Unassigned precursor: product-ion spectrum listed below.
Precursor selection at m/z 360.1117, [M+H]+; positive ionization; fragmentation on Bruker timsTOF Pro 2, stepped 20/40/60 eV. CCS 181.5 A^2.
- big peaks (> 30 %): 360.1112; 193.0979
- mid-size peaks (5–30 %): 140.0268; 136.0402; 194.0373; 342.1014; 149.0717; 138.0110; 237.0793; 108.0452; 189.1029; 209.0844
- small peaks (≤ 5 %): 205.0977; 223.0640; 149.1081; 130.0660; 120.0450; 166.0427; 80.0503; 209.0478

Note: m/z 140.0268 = C7H7ClN+. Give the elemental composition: C18H18ClN3O3. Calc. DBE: 11. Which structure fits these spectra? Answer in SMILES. C1(N(C)Cc2ncccc2C(=O)O)CCN(c2ccccc2Cl)C1=O.
